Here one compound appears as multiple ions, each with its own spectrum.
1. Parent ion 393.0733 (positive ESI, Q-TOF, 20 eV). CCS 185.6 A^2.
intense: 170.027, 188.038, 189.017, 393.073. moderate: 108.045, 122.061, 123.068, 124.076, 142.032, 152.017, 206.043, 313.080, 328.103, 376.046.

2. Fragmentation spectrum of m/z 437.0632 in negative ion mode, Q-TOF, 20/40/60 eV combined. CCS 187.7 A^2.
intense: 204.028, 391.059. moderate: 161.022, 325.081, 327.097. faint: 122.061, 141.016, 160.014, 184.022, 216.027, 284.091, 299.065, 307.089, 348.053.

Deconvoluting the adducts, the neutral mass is 392.0660 from 393.0733 as [M+H]+, 392.0650 from 437.0632 as [M+HCOO]-.
1. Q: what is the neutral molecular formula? C15H15F3N2O5S
2. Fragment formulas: from the [M+HCOO]- precursor, 391.059 C15H14F3N2O5S-, 327.097 C15H14F3N2O3-, 325.081 C15H12F3N2O3-, 204.028 C8H5F3NO2-, 161.022 C7H4F3O-
3. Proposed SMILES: NC(=O)C1CCS(=O)(=O)C12CN(C(=O)c1ccc(C(F)(F)F)c(O)c1)C2
